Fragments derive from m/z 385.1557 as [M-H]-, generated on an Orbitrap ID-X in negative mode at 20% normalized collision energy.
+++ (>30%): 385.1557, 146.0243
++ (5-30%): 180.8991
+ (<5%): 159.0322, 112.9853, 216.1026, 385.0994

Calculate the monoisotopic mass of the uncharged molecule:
386.1630
Elemental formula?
C24H22N2O3
What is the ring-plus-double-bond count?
15
Functional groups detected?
amide, imide, benzene ring
What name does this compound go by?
2-(1,3-dioxo-1,3-dihydro-2H-isoindol-2-yl)-4-methyl-N-(2-naphthyl)pentanamide
Give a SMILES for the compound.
CC(C)CC(C(=O)Nc1ccc2ccccc2c1)N1C(=O)c2ccccc2C1=O
